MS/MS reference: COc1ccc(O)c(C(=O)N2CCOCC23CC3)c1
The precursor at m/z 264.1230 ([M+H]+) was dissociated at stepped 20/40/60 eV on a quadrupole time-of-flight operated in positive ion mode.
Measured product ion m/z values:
mz = [80.0261, 95.0515, 114.0926, 123.0444, 151.0399, 264.1275];
int = [11, 12, 73, 9, 100, 7];
